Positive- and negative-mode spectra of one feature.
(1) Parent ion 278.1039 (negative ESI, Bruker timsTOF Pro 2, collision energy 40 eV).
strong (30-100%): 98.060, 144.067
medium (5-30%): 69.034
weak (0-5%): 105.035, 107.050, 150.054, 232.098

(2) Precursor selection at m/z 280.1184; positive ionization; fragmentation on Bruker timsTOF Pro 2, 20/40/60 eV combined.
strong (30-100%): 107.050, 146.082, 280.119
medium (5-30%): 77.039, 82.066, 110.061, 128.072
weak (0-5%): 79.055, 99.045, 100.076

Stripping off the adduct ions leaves 279.1112 from 278.1039 as [M-H]-, 279.1111 from 280.1184 as [M+H]+.
FORMULA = C14H17NO5
FRAGMENTS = from the [M-H]- precursor, 144.067 C6H10NO3-, 107.050 C7H7O-, 98.060 C5H8NO-, 69.034 C4H5O-
SMILES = O=C(Cc1ccc(O)cc1)N1CCC(O)(C(=O)O)CC1
